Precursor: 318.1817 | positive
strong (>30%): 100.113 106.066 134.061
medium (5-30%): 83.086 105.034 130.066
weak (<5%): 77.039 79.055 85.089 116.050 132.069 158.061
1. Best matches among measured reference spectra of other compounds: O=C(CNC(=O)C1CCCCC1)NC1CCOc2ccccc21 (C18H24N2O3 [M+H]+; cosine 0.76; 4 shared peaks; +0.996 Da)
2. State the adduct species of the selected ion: [M+H]+
3. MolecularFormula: C17H23N3O3
4. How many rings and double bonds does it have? 8
5. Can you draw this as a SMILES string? Cc1noc(-c2ccccc2)c1NC(=O)NC(C)(C)C(C)(C)O
6. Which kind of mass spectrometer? Bruker timsTOF Pro 2
7. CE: 40 eV
8. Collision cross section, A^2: 171.5
